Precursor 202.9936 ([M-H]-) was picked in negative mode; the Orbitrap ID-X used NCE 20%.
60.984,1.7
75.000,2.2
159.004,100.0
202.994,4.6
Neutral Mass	204.0010
Candidate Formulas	C7H9O3PS (-0.6 ppm), C8H9ClO2S (-1.5 ppm), C5H7ClF2O4 (+3.8 ppm), C4H7F2O5P (+4.7 ppm); 8 CHNOPSFCl formulas within 5 ppm
Formula	C7H9O3PS
Fragments	159.004 C6H8OPS-
Groups	carboxylic acid; thiophene
Name	4-(Dimethylphosphoryl)thiophene-2-carboxylic acid
Smiles	OC(=O)c1cc(P(C)(C)=O)cs1
